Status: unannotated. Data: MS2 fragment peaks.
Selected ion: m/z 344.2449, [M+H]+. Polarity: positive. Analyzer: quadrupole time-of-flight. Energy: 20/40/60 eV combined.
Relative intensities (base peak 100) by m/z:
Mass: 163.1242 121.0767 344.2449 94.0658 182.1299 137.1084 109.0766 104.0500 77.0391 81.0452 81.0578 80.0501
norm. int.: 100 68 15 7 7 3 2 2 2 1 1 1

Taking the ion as [M+H]+, the neutral mass is 344.2449 - 1.0073 = 343.2376 Da.
Candidates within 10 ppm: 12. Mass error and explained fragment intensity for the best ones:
C19H29N5O +1.2 ppm, 100%
C16H30FN5O2 -2.1 ppm, 99%
C17H34N3O2P -3.6 ppm, 99%
C18H34ClN3O -4.1 ppm, 12%
C16H33N5OS -8.6 ppm, 99%
Candidate C19H29N5O preferred (+1.2 ppm, RDBE 8); candidates such as C16H30FN5O2 achieve the same coverage only with more heteroatom kinds.
With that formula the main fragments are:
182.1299 C9H16N3O+, loss of C10H14N2
163.1242 C10H15N2+, loss of C9H15N3O
137.1084 C8H13N2+, loss of C11H17N3O
121.0767 C7H9N2+, loss of C12H21N3O
94.0658 C6H8N+, loss of C13H22N4O
The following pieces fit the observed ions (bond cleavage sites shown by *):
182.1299 *NC(=O)Cc1c(C)nn(CC)c1C
163.1242 *C1CCCc2cn(C(C)C)nc21
137.1084 *Cc1c(C)nn(CC)c1C
121.0767 *c1c(C)nn(CC)c1C
Confirmed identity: 2-(1-ethyl-3,5-dimethyl-1H-pyrazol-4-yl)-N-[2-(propan-2-yl)-4,5,6,7-tetrahydro-2H-indazol-7-yl]acetamide, C19H29N5O, c1(C)nn(CC)c(C)c1CC(=O)NC1CCCc2cn(C(C)C)nc21
